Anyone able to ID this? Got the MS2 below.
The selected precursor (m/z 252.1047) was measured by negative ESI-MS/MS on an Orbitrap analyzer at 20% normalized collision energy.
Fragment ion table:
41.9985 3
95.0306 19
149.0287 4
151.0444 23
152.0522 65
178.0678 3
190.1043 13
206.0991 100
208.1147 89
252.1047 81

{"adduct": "[M-H]-", "formula": "C13H16FNO3", "groups": "carboxylic acid, amide, benzene ring, aryl fluoride", "smiles": "CCC(C)N(CC(=O)O)C(=O)c1ccc(F)cc1"}
